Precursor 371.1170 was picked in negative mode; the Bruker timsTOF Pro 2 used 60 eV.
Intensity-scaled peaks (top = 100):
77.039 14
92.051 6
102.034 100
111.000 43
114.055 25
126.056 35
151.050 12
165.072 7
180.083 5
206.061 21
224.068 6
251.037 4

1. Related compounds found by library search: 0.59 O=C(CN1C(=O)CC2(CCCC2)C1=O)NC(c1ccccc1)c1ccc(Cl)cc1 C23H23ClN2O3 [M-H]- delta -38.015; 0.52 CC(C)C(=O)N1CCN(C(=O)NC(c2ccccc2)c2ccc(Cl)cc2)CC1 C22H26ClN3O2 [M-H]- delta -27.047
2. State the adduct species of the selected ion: [M-H]-
3. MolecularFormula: C20H21ClN2O3
4. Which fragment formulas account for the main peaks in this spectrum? 206.061 C14H8NO-; 151.050 C7H7N2O2-; 126.056 C6H8NO2-; 114.055 C5H8NO2-; 111.000 C6H4Cl-; 102.034 C7H4N-; 92.051 C6H6N-; 77.039 C6H5-
5. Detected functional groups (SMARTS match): carboxylic acid; amide; tertiary amine; benzene ring; pyrrolidine; aryl chloride
6. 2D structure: O=C(CN1CCCC1C(=O)O)NC(c1ccccc1)c1cccc(Cl)c1
7. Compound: (2R)-1-({[(3-chlorophenyl)(phenyl)methyl]carbamoyl}methyl)pyrrolidine-2-carboxylic acid
